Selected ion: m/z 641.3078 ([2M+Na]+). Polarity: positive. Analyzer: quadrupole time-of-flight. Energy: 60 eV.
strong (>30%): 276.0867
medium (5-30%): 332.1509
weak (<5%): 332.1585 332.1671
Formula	C17H19N5O
Rdbe	11
Groups	amide, benzene ring, imidazole
Name	N-(1-tert-butyl-1H-1,3-benzodiazol-2-yl)-5-methylpyrazine-2-carboxamide
Smiles	Cc1cnc(C(=O)Nc2nc3ccccc3n2C(C)(C)C)cn1
